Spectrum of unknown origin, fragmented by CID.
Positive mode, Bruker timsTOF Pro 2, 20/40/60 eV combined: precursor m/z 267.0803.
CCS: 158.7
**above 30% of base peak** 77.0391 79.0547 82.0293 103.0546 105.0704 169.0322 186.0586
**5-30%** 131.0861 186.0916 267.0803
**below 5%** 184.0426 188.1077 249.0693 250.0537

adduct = [M+H]+
formula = C12H14N2O3S
name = 2-ethyl-N-[(1,3-oxazol-4-yl)methyl]benzene-1-sulfonamide
smiles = CCc1ccccc1S(=O)(=O)NCc1cocn1
